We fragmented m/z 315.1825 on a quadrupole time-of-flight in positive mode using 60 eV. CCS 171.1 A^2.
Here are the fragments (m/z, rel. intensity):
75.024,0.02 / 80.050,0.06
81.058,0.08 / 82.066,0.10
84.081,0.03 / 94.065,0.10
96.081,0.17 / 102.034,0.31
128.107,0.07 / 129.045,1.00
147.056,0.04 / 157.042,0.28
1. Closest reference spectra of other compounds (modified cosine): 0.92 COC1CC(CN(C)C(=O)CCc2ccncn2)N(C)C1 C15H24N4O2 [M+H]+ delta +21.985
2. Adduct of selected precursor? [M+H]+
3. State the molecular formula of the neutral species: C17H22N4O2
4. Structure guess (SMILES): COC1CC(CN(C)C(=O)c2cccc3nccnc23)N(C)C1
5. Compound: N-{[(2S,4S)-4-methoxy-1-methylpyrrolidin-2-yl]methyl}-N-methylquinoxaline-5-carboxamide
